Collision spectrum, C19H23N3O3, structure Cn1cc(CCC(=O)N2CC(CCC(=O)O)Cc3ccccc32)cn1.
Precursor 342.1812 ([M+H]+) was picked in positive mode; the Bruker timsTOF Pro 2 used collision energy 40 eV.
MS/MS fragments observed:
[MZ=95.061 relInt=1000; MZ=106.065 relInt=45; MZ=109.077 relInt=31; MZ=137.071 relInt=162; MZ=144.081 relInt=807; MZ=170.097 relInt=20; MZ=188.107 relInt=436; MZ=206.118 relInt=44]
